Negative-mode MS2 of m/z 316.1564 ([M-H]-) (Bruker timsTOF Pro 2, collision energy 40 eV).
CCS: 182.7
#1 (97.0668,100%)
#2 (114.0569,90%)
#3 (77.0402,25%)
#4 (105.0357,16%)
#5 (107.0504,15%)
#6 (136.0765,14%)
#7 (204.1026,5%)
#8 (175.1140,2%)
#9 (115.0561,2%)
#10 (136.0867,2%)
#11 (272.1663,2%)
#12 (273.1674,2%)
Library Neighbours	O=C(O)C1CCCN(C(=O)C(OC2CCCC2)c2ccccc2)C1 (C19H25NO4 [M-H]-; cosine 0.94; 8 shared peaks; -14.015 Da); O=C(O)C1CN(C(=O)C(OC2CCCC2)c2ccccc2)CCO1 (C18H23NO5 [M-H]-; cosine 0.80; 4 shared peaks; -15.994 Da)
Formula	C18H23NO4
Groups	carboxylic acid, amide, benzene ring, pyrrolidine
Smiles	O=C(O)C1CCN(C(=O)C(OC2CCCC2)c2ccccc2)C1
